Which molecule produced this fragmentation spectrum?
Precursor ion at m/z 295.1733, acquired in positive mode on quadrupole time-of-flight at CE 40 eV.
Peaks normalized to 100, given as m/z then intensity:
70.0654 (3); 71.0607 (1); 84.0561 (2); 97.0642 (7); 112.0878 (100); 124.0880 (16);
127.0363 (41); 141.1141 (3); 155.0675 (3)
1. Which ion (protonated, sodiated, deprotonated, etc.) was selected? [M+H]+
2. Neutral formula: C15H20F2N4
3. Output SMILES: CCc1nnc(CNC(CC)c2cc(F)ccc2F)n1C
